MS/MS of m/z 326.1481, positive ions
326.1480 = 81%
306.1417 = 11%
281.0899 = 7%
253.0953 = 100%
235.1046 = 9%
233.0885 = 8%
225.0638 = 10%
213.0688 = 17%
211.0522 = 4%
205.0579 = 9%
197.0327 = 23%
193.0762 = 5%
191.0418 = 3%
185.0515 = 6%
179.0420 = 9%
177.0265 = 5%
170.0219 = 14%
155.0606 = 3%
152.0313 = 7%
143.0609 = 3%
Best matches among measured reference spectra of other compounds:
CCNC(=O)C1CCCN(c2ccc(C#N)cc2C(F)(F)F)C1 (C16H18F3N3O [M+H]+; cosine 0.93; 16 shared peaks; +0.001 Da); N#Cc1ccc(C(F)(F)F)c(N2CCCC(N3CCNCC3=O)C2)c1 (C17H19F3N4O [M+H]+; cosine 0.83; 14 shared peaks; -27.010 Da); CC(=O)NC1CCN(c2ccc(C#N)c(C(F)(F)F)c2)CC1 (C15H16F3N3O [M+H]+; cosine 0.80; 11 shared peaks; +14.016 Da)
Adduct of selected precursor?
[M+H]+
Computed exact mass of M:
325.1402
Suggest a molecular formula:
C16H18F3N3O
Annotated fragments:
306.1417 C16H18F2N3O+; 253.0953 C13H12F3N2+; 235.1046 C13H13F2N2+; 233.0885 C13H11F2N2+; 225.0638 C11H8F3N2+; 197.0327 C9H4F3N2+; 179.0420 C9H5F2N2+; 170.0219 C8H3F3N+
Neutral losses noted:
FH (hydrogen fluoride) to 306.1417
Structural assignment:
CCNC(=O)C1CCCN(c2ccc(C(F)(F)F)c(C#N)c2)C1
Instrument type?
Bruker timsTOF Pro 2
Collision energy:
stepped 20/40/60 eV
CCS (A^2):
172.0
